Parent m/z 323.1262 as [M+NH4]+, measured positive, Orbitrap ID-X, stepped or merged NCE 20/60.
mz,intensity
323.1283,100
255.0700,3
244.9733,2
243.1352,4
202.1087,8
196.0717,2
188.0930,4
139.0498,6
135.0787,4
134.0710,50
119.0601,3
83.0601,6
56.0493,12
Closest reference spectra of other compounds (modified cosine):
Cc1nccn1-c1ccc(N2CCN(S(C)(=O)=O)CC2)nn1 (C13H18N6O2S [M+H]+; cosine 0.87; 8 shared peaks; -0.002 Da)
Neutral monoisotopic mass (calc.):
305.0931
Formulas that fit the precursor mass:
C9H17F2NO8 (+0.5 ppm), C10H16ClF4N3O (+1.9 ppm), C15H16ClN3O2 (-2.4 ppm), C10H13F2N5O4 (-3.9 ppm); 24 CHNOPSFCl formulas within 5 ppm
Formula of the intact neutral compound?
C15H16ClN3O2
Assign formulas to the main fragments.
135.0787 C7H9N3+; 134.0710 C7H8N3+; 56.0493 C3H6N+
What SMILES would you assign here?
O=C(Nc1nnc(-c2ccccc2Cl)o1)C1CCCCC1
